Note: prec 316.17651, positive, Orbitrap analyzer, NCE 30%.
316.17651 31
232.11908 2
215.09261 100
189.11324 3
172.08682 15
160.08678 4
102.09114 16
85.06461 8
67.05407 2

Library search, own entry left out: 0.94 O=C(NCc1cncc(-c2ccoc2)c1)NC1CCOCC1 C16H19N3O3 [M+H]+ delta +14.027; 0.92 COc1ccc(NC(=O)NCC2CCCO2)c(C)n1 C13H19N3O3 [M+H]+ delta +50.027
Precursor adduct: [M+H]+
Elemental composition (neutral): C16H21N5O2
Top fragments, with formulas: 215.09261 C11H11N4O+, 172.08682 C10H10N3+, 102.09114 C5H12NO+
Compound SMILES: Cn1nccc1-c1ccc(CNC(=O)NC2CCOCC2)cn1
